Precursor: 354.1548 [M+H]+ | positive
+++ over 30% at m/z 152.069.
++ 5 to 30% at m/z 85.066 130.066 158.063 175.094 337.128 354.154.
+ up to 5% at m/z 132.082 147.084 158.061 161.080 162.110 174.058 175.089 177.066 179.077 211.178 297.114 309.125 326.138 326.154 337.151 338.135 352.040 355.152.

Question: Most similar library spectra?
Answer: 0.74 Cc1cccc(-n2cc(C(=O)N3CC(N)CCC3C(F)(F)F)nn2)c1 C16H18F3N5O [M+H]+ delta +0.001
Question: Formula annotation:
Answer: C18H19N5O3
Question: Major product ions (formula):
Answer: 337.151 C18H19N5O2+, 337.128 C18H17N4O3+, 158.061 C10H8NO+, 132.082 C9H10N+, 130.066 C9H8N+
Question: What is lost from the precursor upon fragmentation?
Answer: H3N (ammonia) to 337.128
Question: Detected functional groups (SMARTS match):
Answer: amide, methoxy, benzene ring, pyridine, piperazine, imidazole
Question: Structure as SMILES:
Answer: COc1ccc2nc(O)c(C(=O)N3CCN(c4ncc[nH]4)CC3)cc2c1
Question: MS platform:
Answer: Bruker timsTOF Pro 2
Question: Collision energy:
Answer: 20 eV
Question: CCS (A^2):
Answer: 184.4
